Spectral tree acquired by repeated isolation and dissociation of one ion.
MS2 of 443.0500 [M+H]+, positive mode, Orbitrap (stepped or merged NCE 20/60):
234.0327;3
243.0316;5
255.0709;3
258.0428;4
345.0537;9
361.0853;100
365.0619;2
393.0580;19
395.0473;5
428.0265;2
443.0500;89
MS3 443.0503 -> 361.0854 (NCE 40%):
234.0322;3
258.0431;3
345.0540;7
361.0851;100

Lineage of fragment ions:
C21H17Cl2N4OS+ -(CH3ClS)-> C20H14ClN4O+
Neutral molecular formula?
C21H16Cl2N4OS
Which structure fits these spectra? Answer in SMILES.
CSc1cccc(Nc2ncc3cc(-c4c(Cl)cccc4Cl)c(=O)n(C)c3n2)c1
